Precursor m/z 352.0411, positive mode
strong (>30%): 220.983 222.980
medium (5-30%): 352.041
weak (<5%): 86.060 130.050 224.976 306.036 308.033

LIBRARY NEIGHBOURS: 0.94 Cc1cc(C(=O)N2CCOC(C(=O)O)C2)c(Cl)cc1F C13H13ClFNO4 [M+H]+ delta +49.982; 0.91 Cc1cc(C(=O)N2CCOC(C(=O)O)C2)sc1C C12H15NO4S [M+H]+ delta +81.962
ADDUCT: [M+H]+
NEUTRAL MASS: 351.0332
FORMULA: C16H14ClNO4S
PRECURSOR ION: C16H15ClNO4S+
FRAGMENTS: 306.036 C15H13ClNO2S+; 220.983 C11H6ClOS+
NEUTRAL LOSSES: CH2O2 (formic acid (or H2O + CO)) to 306.036
SMILES: O=C(O)C1CN(C(=O)c2ccc(-c3ccc(Cl)cc3)s2)CCO1
INSTRUMENT: Bruker timsTOF Pro 2
COLLISION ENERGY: 20 eV
CCS: 180.2
